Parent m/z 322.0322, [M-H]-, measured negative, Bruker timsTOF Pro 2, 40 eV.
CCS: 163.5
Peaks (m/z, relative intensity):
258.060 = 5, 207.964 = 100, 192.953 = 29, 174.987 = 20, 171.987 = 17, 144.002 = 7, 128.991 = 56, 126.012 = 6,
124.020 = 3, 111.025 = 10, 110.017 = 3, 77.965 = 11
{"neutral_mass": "323.0394", "precursor_ion": "C12H14ClFNO4S-", "formula": "C12H15ClFNO4S", "rdbe": "5", "smiles": "CC(C)(C)C(NS(=O)(=O)c1ccc(F)cc1Cl)C(=O)O"}
